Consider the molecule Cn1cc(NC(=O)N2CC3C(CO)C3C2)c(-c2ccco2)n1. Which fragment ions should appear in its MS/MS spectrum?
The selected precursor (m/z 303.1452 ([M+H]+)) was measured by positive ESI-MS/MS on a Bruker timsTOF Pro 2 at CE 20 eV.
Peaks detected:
<peaks>
	79.055 0.080 C6H7+
	96.081 0.129 C6H10N+
	97.065 0.084 C6H9O+
	114.092 0.184 C6H12NO+
	164.082 0.090 C8H10N3O+
	190.062 0.602 C9H8N3O2+
	207.088 0.049 C9H11N4O2+
	303.146 1.000 C15H19N4O3+
</peaks>
